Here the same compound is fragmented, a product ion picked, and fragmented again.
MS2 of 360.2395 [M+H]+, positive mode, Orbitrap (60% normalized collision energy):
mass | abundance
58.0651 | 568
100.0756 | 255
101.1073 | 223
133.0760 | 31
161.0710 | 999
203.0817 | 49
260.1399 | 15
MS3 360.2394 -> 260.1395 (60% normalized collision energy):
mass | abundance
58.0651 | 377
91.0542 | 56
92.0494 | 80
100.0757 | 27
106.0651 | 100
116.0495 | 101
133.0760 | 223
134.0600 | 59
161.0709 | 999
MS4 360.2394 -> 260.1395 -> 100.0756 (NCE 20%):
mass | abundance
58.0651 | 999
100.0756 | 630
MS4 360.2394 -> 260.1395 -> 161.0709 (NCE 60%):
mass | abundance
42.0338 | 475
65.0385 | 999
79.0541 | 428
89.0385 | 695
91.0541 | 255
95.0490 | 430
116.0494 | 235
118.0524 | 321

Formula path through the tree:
C19H30N5O2+ -(C5H12N2)-> C14H18N3O2+ -(C9H8N2O)-> C5H10NO+
C19H30N5O2+ -(C5H12N2)-> C14H18N3O2+ -(C5H9NO)-> C9H9N2O+
{"formula": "C19H29N5O2", "smiles": "N1(C)CCN(C(C)CNC(=O)CCc2c(C)[nH]c(=O)c(C#N)c2C)CC1"}
